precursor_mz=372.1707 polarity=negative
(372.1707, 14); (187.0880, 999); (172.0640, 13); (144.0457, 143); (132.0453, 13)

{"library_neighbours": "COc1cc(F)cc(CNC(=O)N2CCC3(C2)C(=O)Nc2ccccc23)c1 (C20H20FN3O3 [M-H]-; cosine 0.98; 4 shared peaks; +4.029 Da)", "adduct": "[M-H]-", "formula": "C23H23N3O2", "fragments": "187.0880 C11H11N2O-, 144.0457 C9H6NO-", "smiles": "O=C(NCC1C2Cc3ccccc3C12)N1CCC2(C1)C(=O)Nc1ccccc12", "instrument": "Bruker timsTOF Pro 2", "collision_energy": "20/40/60 eV combined", "ccs": "196.1"}
